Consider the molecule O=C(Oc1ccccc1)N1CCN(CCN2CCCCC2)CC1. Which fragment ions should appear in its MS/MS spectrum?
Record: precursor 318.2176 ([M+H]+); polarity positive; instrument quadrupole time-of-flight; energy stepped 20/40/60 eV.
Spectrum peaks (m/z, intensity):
msms = {69.070: 21, 70.065: 21, 77.039: 65, 83.060: 20, 84.081: 33, 111.092: 82, 112.113: 999, 139.087: 96, 190.087: 68, 233.129: 474, 318.218: 588}
